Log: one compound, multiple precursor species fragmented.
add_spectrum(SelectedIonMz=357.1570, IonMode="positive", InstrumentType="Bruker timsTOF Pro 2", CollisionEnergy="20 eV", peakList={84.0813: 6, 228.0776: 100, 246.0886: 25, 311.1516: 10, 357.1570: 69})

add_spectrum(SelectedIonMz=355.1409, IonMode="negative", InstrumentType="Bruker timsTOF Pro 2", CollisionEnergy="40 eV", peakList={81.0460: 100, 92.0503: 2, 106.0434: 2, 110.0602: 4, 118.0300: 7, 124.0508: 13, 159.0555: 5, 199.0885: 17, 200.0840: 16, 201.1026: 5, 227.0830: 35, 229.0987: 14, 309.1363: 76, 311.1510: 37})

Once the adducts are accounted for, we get 356.1497 from 357.1570 as [M+H]+; 356.1482 from 355.1409 as [M-H]-.
1. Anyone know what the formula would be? C18H20N4O4
2. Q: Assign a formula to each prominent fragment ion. from the [M+H]+ precursor, 311.1516 C17H19N4O2+; 228.0776 C12H10N3O2+; 84.0813 C5H10N+
3. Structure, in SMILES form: Cn1cncc1C(=O)Nc1cccc(C(=O)N2CCCCC2C(=O)O)c1
